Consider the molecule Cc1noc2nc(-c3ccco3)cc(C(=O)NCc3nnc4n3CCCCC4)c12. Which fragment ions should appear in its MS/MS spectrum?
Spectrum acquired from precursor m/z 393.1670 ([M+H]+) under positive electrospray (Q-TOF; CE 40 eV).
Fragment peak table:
96.0562 / 9 = C4H6N3+; 96.0815 / 5; 106.0292 / 3; 138.1028 / 5 = C7H12N3+; 150.1034 / 100 = C8H12N3+; 199.0503 / 21 = C11H7N2O2+; 227.0455 / 19 = C12H7N2O3+; 244.0719 / 12 = C12H10N3O3+; 256.0714 / 3 = C13H10N3O3+; 393.1674 / 8 = C20H21N6O3+
Ion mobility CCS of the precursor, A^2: 201.5
